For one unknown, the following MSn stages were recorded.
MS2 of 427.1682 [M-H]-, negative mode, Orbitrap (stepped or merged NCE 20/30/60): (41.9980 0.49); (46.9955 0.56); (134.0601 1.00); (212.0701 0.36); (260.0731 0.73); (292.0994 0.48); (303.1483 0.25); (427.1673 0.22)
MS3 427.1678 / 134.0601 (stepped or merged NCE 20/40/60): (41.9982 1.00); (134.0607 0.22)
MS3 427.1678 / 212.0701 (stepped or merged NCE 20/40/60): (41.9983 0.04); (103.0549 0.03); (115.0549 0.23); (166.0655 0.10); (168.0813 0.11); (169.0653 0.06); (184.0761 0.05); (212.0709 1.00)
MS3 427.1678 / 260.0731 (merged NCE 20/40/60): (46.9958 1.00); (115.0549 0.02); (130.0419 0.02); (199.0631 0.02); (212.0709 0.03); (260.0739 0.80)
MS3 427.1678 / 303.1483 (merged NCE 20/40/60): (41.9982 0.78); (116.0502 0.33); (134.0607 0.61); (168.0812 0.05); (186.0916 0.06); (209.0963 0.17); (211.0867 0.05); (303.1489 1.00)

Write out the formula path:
C23H27N2O4S-, minus C15H19NO3S gives C8H8NO-
C23H27N2O4S-, minus C10H17NO2S gives C13H10NO2-
C23H27N2O4S-, minus C3H8O3S gives C20H19N2O-
formula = C23H28N2O4S
smiles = COC(=O)C(CCSC)NC(=O)C(Cc1ccccc1)NC(=O)c1ccc(C)cc1
